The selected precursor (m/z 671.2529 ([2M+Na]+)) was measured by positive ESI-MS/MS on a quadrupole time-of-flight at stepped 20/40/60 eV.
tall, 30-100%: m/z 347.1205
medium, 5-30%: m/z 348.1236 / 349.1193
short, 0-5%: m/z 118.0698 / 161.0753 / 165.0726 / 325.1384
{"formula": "C16H21FN2O2S", "groups": "urea, thioether, benzene ring, aryl fluoride", "smiles": "O=C(NC1CCCOc2ccc(F)cc21)N1CCCSCC1"}
